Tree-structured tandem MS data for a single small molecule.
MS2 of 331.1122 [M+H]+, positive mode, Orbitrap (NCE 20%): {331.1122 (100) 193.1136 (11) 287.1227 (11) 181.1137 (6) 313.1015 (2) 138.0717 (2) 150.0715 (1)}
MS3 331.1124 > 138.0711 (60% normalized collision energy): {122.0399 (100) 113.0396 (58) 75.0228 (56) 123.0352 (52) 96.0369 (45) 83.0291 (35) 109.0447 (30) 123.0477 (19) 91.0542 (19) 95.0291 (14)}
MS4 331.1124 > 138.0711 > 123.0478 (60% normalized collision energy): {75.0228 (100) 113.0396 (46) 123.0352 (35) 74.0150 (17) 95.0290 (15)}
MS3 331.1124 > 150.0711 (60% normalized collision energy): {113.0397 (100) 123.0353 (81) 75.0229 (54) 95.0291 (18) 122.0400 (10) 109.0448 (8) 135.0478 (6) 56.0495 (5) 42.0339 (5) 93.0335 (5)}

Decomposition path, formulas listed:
C14H20FN2O4S+ -(C6H11NO4S)-> C8H9FN+ -(CH3)-> C7H6FN+
C14H20FN2O4S+ -(C5H11NO4S)-> C9H9FN+
Formula	C14H19FN2O4S
Smiles	c1cc(F)ccc1N1CCN(CCS(=O)(=O)CC(=O)O)CC1
